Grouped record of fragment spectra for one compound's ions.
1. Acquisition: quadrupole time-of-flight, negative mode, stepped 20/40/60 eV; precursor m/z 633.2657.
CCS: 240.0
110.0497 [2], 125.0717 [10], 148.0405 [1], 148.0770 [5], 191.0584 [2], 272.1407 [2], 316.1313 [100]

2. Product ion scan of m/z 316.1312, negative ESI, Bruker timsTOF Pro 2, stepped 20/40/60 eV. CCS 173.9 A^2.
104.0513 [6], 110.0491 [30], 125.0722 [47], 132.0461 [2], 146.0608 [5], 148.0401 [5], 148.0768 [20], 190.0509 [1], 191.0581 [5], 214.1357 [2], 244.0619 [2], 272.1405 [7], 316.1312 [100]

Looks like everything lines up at 317.1365 from 633.2657 as [2M-H]-; 317.1385 from 316.1312 as [M-H]- neutral.
{"formula": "C16H19N3O4", "fragments": "from the [2M-H]- precursor, 316.1313 C16H18N3O4-, 148.0770 C9H10NO-, 125.0717 C6H9N2O-", "smiles": "Cc1nn(C)c(C)c1OCC(=O)NCc1cccc(C(=O)O)c1"}
